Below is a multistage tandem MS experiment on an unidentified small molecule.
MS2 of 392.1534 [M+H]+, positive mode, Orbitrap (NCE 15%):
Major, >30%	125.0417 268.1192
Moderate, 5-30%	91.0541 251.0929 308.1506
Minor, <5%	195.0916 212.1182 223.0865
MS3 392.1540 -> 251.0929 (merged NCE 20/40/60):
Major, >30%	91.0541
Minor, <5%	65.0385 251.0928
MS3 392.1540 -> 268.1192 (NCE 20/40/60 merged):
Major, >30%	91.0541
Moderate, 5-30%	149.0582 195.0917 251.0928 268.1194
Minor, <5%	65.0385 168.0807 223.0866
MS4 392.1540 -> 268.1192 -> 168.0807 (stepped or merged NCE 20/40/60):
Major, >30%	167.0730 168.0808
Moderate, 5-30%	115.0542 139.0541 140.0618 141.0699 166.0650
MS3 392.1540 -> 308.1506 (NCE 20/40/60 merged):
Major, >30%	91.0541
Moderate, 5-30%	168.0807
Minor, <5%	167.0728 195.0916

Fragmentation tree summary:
C21H22N5OS+ -(C7H11NS)-> C14H11N4O+
C21H22N5OS+ -(C7H8S)-> C14H14N5O+
C21H22N5OS+ -(C4H4S)-> C17H18N5O+
{"formula": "C21H21N5OS", "smiles": "CCC(NC(=O)c1nnn(Cc2ccccc2)c1-n1cccc1)c1cccs1"}
